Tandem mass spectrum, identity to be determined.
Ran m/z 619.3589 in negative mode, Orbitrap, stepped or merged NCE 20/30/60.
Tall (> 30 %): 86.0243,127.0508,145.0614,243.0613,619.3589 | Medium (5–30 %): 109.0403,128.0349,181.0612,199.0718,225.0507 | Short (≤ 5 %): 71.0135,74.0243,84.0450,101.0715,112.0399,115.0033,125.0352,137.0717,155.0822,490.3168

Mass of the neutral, [M-H]- basis: 619.3589 + 1.0073 = 620.3662 Da
5 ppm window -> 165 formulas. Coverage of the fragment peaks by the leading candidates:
C27H53N6O8P -0.1 ppm, 100%
C28H53ClN6O7 -0.4 ppm, 99%
C26H49FN8O8 +0.7 ppm, 100%
C33H52N2O9 -1.8 ppm, 100%
Rather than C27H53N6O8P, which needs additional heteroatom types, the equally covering C33H52N2O9 is selected (-1.8 ppm, RDBE 9).
Observed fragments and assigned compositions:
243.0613 C9H11N2O6-, loss of C24H40O3
199.0718 C8H11N2O4-, loss of C25H40O5
145.0614 C5H9N2O3-, loss of C28H42O6
127.0508 C5H7N2O2-, loss of C28H44O7
86.0243 C3H4NO2-, loss of C30H47NO7
Substructure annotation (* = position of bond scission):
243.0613 *C(=O)C(CC(=O)O)NC(=O)CCC(N)C(=O)O
145.0614 *NC(=O)CCC(N)C(=O)O
127.0508 *NC(=O)CCC(N)C(*)=O
86.0243 *CC(N)C(=O)O
Conclusion: GSTO-IN-2, C33H52N2O9, NC(CCC(=O)NC(CC(=O)O)C(=O)OC1CCC2(C)C(CCC3C2CCC2(C)C(C(C)CCC(=O)O)CCC32)C1)C(=O)O.
